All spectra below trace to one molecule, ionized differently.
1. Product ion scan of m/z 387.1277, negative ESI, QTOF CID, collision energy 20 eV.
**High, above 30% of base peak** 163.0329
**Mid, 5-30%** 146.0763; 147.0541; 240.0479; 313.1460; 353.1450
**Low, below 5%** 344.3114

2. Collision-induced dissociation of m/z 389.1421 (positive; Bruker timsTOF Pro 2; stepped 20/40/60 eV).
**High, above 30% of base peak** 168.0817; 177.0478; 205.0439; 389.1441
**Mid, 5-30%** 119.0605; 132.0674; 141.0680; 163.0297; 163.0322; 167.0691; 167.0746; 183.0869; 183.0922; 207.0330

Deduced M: 388.1350 from 387.1277 as [M-H]-, 388.1348 from 389.1421 as [M+H]+.
Q: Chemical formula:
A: C22H20N4OS
Q: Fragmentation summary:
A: from the [M-H]- precursor, 240.0479 C14H10NOS-, 163.0329 C8H7N2S-
Q: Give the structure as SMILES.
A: Cn1c(SCC(=O)NCc2ccc(-c3ccncc3)cc2)nc2ccccc21
Q: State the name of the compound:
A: 2-[(1-methyl-1H-1,3-benzodiazol-2-yl)sulfanyl]-N-{[4-(pyridin-4-yl)phenyl]methyl}acetamide
